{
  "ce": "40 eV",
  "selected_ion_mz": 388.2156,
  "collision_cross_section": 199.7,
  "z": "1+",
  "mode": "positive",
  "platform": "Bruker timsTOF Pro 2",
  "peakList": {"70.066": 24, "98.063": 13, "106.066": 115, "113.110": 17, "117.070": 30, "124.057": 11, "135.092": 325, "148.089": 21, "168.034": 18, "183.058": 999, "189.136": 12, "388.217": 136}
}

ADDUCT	[M+H]+
FORMULA	C22H30ClN3O
SMILES	COc1c(C)cc(C(C)NC2CCN(CCc3ccncc3)CC2)cc1Cl
